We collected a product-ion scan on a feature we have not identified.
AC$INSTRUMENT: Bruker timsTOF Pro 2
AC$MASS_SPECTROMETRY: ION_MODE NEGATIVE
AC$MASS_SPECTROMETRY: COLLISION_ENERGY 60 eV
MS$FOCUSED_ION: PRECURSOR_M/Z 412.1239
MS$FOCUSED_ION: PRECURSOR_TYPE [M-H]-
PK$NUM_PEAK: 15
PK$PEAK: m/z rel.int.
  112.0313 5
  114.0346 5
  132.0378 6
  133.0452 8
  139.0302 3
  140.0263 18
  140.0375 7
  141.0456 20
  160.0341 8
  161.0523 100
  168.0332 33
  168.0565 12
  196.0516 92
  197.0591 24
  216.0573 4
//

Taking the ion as [M-H]-, the neutral mass is 412.1239 + 1.0073 = 413.1312 Da.
Mass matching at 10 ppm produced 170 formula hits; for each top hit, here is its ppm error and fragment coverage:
C22H21ClFN3O2 +1.3 ppm, 100%
C21H21FN3O3P +1.7 ppm, 100%
C20H20FN5O2S -2.4 ppm, 100%
No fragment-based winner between C22H21ClFN3O2 and C21H21FN3O3P; C22H21ClFN3O2 is assigned (+1.3 ppm, RDBE 13).
How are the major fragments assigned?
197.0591 C13H9O2-, loss of C9H11ClFN3
196.0516 C11H6N3O-, loss of C11H14ClFO
168.0565 C10H6N3-, loss of C12H14ClFO2
161.0523 C9H6FN2-, loss of C13H14ClNO2
141.0456 C9H5N2-, loss of C13H15ClFNO2
114.0346 C8H4N-, loss of C14H16ClFN2O2
Annotation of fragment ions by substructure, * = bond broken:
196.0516 *CNC(=O)c1c[nH]nc1-c1ccccc1*
161.0523 *c1c[nH]nc1-c1ccccc1F
141.0456 *c1ccccc1-c1n[nH]cc1*
Everything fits N-{[4-(4-chlorophenyl)oxan-4-yl]methyl}-3-(2-fluorophenyl)-1H-pyrazole-4-carboxamide, C22H21ClFN3O2, SMILES O=C(NCC1(c2ccc(Cl)cc2)CCOCC1)c1c[nH]nc1-c1ccccc1F.
